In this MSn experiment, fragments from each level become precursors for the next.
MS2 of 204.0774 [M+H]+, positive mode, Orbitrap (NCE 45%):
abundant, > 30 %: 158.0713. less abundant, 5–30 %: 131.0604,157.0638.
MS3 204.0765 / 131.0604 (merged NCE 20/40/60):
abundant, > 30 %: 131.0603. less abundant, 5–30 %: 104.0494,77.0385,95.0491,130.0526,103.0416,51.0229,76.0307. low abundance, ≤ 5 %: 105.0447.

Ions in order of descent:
C10H10N3O2+, minus C2H3NO2 gives C8H7N2+
Candidate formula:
C10H9N3O2
Elucidated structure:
O=C(O)CNc1ncnc2ccccc12
